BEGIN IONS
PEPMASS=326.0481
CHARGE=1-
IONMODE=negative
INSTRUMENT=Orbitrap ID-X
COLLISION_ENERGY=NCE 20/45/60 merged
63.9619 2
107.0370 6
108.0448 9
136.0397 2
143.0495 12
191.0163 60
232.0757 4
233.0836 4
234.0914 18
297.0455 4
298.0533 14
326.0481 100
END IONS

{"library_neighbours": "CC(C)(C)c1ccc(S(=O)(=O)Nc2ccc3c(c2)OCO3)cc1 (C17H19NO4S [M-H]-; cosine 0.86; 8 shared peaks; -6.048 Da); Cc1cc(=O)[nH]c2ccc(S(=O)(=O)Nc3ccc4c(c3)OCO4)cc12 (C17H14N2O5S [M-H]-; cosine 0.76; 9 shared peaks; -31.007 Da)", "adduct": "[M-H]-", "candidate_formulas": "C13H6F5N5 (+3.2 ppm), C17H13NO4S (-3.5 ppm), C10H18NO7PS (+3.7 ppm); 42 CHNOPSFCl formulas within 5 ppm", "formula": "C17H13NO4S", "neutral_losses": "CO (carbon monoxide) to 298.0533", "rdbe": "12", "groups": "aniline nitrogen; sulfonamide; benzene ring", "smiles": "O=S(=O)(Nc1ccc2c(c1)OCO2)c1ccc2ccccc2c1"}
